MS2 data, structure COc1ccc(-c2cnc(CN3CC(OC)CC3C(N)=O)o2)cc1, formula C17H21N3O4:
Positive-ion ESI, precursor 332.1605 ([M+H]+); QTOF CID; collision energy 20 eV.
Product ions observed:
Large (30-100%):
188.0712
Medium (5-30%):
133.0654, 287.1392
Small (0-5%):
332.1609
Collision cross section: 181.4
